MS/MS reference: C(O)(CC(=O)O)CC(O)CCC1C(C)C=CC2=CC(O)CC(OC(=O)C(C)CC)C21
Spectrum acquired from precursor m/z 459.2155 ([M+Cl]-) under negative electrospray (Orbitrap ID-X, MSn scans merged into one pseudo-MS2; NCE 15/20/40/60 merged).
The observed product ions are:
- 44.998=3 "CHO2-"
- 59.014=29 "C2H3O2-"
- 85.029=6 "C4H5O2-"
- 101.060=34 "C5H9O2-"
- 303.159=13 "C18H23O4-"
- 321.169=30 "C18H25O5-"
- 423.237=100 "C23H35O7-"
